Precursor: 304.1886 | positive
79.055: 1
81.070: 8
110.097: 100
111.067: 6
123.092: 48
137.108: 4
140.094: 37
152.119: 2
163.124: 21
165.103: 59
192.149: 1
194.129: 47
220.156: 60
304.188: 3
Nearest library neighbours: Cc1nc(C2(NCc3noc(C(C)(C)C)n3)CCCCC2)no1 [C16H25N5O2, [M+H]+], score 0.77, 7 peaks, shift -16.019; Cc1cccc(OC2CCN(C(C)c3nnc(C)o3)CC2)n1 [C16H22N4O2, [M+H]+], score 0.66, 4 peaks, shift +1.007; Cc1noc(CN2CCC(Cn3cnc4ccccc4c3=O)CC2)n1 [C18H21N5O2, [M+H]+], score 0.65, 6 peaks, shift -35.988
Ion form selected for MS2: [M+H]+
What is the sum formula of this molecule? C14H21N7O
Annotate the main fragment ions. 220.156 C11H18N5+, 165.103 C9H13N2O+, 110.097 C7H12N+
Enter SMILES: Cc1nc(C2(NCc3nnnn3C3CC3)CCCCC2)no1
Instrument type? Bruker timsTOF Pro 2
Collision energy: 20 eV
Collision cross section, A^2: 172.5
